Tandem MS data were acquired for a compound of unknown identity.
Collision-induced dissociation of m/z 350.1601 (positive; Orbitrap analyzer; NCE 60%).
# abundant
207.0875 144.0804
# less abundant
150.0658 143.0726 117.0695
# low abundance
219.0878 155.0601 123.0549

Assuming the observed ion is [M+H]+, M is 350.1601 - 1.0073 = 349.1528 Da.
How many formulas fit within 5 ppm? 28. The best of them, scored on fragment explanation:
C14H20ClN9 -0.6 ppm, 56%
C14H19F4N5O +0.7 ppm, 68%
C19H19N5O2 -3.0 ppm, 99%
C10H21FN9O2P -3.3 ppm, 99%
Rather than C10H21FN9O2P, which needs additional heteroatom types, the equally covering C19H19N5O2 is selected (-3.0 ppm, RDBE 13).
Interpreting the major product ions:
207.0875 C9H11N4O2+, loss of C10H9N
150.0658 C7H8N3O+, loss of C12H12N2O
144.0804 C10H10N+, loss of C9H10N4O2
143.0726 C10H9N+, loss of C9H11N4O2
Hence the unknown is Cn1c(=O)c2c(NCCc3c[nH]c4ccccc34)ccnc2n(C)c1=O, corresponding to C19H19N5O2.
